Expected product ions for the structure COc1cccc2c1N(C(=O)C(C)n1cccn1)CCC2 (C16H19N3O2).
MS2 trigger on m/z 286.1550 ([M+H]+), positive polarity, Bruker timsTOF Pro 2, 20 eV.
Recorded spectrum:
[95.0609,762]; [164.1076,139]; [187.0996,114]; [190.0868,297]; [190.1233,623]; [218.1179,267]; [286.1556,999]
Collision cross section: 161.5
